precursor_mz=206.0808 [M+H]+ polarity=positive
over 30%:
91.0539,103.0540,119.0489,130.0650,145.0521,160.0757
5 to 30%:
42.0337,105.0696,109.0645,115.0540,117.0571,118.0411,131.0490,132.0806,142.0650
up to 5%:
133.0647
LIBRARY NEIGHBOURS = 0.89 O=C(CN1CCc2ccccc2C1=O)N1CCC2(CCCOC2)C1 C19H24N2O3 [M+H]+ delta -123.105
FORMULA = C11H11NO3
SMILES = O=C(O)CN1CCc2ccccc2C1=O
INSTRUMENT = Orbitrap ID-X
COLLISION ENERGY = 60% (normalized)
